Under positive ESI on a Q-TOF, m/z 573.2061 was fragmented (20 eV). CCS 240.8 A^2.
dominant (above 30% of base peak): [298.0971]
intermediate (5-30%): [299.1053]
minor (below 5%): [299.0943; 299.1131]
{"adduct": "[2M+Na]+", "neutral_mass": "275.1092", "formula": "C14H17N3OS", "precursor_ion": "C28H34N6NaO2S2+", "rdbe": "8"}
